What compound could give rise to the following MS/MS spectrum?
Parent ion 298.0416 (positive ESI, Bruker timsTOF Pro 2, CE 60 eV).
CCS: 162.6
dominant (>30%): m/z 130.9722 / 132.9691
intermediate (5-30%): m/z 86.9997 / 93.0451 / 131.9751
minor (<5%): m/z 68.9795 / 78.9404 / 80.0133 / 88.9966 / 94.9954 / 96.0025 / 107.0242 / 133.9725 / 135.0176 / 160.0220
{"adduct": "[M+H]+", "precursor_ion": "C12H13ClN3O2S+", "fragments": "130.9722 C5H4ClS+; 94.9954 C5H3S+; 93.0451 C5H5N2+", "formula": "C12H12ClN3O2S", "rdbe": "8", "smiles": "COc1ncc(NCc2ccc(Cl)s2)cc1C(N)=O"}
